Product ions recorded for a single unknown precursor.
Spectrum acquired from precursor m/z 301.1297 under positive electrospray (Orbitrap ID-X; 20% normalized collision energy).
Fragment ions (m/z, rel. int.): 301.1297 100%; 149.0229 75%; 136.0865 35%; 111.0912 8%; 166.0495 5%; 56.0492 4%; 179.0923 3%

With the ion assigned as [M+H]+, the free molecule has mass 301.1297 - 1.0073 = 300.1224.
Searched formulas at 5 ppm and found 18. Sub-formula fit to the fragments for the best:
C7H18ClFN8O2 -0.3 ppm, 73%
C15H16N4O3 +0.6 ppm, 100%
C13H18F2N4S +1.3 ppm, 98%
C12H17FN4O4 -3.2 ppm, 100%
C13H21N2O4P -4.9 ppm, 71%
Equal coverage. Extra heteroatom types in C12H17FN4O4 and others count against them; C15H16N4O3 stands (+0.6 ppm, RDBE 10).
Interpretation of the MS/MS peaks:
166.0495 C8H8NO3+, loss of C7H9N3
149.0229 C8H5O3+, loss of C7H12N4
136.0865 C7H10N3+, loss of C8H7NO3
111.0912 C6H11N2+, loss of C9H6N2O3
Product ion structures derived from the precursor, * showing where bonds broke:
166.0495 *NC(=O)c1ccc2c(c1)OCO2
149.0229 *C(=O)c1ccc2c(c1)OCO2
136.0865 *N=Cc1cn(CC)nc1C
111.0912 *c1cn(CC)nc1C
Best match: CCn1cc(C=NNC(=O)c2ccc3c(c2)OCO3)c(C)n1 [C15H16N4O3]
